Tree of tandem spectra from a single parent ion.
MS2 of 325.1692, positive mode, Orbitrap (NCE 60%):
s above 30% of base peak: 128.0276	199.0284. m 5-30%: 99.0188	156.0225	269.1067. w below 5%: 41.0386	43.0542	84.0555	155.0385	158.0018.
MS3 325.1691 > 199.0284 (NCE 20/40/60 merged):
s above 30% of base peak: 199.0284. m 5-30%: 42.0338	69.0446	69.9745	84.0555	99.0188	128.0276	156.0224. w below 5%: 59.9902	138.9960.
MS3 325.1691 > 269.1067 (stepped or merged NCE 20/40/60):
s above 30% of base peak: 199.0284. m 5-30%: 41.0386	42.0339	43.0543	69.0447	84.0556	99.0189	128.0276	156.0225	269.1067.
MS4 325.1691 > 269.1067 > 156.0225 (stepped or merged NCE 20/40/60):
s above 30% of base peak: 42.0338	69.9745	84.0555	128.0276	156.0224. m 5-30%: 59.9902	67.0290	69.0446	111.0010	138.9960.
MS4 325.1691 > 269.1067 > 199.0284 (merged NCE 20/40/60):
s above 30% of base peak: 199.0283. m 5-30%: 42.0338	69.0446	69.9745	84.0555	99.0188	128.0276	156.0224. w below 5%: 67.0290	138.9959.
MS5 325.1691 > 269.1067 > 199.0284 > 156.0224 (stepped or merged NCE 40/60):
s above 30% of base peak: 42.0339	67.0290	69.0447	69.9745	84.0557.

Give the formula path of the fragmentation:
C15H25N4O2S+ -(C9H18)-> C6H7N4O2S+
C15H25N4O2S+ -(C4H8)-> C11H17N4O2S+ -(C5H10)-> C6H7N4O2S+ -(CHNO)-> C5H6N3OS+
1. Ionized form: [M+H]+
2. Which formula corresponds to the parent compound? C15H24N4O2S
3. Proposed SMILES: O=c1[nH]c(=O)n(C)c2nc(SC(C)CC)n(CCCCC)c12
